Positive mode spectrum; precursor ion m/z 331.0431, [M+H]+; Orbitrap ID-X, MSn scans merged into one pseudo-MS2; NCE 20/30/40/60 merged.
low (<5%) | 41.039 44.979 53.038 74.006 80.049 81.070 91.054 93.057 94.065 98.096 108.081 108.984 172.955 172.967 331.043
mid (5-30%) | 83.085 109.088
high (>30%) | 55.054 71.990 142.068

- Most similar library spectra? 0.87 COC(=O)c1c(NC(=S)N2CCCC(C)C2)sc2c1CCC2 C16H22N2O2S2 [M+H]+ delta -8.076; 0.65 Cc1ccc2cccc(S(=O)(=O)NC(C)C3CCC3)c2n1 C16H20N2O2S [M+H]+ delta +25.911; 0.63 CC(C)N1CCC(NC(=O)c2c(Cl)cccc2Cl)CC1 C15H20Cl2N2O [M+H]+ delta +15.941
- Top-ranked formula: C14H16Cl2N2OS
- What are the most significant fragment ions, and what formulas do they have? 172.955 C7H3Cl2O+, 142.068 C7H12NS+, 83.085 C6H11+, 71.990 C2H2NS+, 55.054 C4H7+, 41.039 C3H5+
- Functional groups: amide, benzene ring, aryl chloride
- Output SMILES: O=C(NC(=S)N1CCCCCC1)c1ccc(Cl)cc1Cl
